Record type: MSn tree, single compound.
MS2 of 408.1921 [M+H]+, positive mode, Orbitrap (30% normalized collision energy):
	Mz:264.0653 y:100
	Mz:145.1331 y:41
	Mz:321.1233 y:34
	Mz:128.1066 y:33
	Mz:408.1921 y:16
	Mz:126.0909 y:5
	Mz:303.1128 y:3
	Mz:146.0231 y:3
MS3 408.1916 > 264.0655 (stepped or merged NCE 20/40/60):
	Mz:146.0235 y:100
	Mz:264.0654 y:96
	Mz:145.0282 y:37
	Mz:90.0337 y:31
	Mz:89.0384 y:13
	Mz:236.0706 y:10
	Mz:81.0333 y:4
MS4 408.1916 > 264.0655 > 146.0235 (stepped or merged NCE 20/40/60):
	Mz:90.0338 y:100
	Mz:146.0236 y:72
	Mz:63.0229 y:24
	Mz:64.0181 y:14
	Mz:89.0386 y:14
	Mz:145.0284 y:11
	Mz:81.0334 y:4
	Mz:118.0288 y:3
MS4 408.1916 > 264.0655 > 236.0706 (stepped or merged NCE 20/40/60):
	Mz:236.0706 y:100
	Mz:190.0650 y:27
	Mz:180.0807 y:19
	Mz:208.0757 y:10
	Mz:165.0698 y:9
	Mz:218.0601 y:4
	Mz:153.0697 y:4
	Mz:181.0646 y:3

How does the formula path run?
C23H26N3O4+ -(C7H16N2O)-> C16H10NO3+ -(C8H6O)-> C8H4NO2+
C23H26N3O4+ -(C7H16N2O)-> C16H10NO3+ -(CO)-> C15H10NO2+
{"formula": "C23H25N3O4", "smiles": "O=C(Nc1ccccc1C(=O)NCCCN1CCOCC1)c1cc2ccccc2o1", "name": "N-(2-{[3-(morpholin-4-yl)propyl]carbamoyl}phenyl)-1-benzofuran-2-carboxamide"}
